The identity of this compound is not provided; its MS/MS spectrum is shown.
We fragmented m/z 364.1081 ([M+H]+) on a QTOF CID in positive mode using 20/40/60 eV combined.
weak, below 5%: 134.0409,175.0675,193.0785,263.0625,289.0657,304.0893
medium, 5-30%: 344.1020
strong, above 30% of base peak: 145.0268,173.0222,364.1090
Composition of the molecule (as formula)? C18H13F4N3O. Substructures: amide; benzene ring; pyrazole; trifluoromethyl; aryl fluoride. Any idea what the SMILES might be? Cc1cc(NC(=O)c2ccccc2C(F)(F)F)n(-c2ccccc2F)n1.
